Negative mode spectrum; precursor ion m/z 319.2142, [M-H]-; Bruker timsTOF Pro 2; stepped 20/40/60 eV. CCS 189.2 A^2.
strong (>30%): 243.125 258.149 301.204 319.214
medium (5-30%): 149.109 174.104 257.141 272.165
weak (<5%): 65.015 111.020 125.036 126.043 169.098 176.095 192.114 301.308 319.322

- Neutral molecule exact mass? 320.2212
- What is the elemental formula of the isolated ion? C17H27N4O2-
- Annotate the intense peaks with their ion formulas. 301.204 C17H25N4O-; 257.141 C14H17N4O-; 243.125 C13H15N4O-; 174.104 C10H12N3-; 169.098 C8H13N2O2-; 149.109 C9H13N2-; 126.043 C5H6N2O2-
- Neutral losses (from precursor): H2O (water) to 301.204
- what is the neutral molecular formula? C17H28N4O2
- Identify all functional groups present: amide; pyrazole
- Resolved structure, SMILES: CCC(NC(=O)c1cc(C2CCCCC2)n[nH]1)(C(N)=O)C(C)C
